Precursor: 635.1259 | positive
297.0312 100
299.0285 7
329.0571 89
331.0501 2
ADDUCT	[2M+Na]+
FORMULA	C14H14N2O4S
INSTRUMENT	Bruker timsTOF Pro 2
COLLISION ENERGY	40 eV
CCS	239.7
